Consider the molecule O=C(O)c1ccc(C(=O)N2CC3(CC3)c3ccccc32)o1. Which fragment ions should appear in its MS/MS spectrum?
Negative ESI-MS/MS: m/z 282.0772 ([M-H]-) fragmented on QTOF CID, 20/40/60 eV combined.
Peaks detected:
peaks:
  - {mz: 92.9975, intensity: 58}
  - {mz: 109.0288, intensity: 12}
  - {mz: 116.0501, intensity: 3}
  - {mz: 142.0649, intensity: 5}
  - {mz: 144.0818, intensity: 64}
  - {mz: 166.0678, intensity: 7}
  - {mz: 168.0814, intensity: 17}
  - {mz: 179.0740, intensity: 4}
  - {mz: 194.0968, intensity: 22}
  - {mz: 196.0757, intensity: 47}
  - {mz: 210.0537, intensity: 10}
  - {mz: 210.0925, intensity: 3}
  - {mz: 238.0869, intensity: 100}
